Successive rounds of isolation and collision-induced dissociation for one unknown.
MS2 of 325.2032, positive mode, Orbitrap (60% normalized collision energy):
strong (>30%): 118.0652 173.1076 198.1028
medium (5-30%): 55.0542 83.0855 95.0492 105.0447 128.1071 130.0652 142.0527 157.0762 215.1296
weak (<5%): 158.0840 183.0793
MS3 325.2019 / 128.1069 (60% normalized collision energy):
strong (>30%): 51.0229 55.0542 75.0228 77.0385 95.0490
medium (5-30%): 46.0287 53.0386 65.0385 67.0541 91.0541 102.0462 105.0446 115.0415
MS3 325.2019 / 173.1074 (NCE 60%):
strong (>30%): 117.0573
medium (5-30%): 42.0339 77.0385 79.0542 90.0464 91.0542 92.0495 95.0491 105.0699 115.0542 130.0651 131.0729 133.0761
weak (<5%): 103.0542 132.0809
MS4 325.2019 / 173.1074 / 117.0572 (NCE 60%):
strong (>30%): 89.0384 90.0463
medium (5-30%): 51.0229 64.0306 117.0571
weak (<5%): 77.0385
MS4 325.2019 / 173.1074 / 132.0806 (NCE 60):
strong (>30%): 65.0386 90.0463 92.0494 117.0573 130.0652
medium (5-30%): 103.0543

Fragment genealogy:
C19H25N4O+, minus C12H11N3 gives C7H14NO+
C19H25N4O+, minus C8H12N2O gives C11H13N2+, minus C2H3N gives C9H10N+
Adduct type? [M+H]+. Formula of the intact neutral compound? C19H24N4O. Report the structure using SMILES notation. Cc1nn(-c2ccccc2)c(C)c1C=NNC(=O)C1CCCCC1.
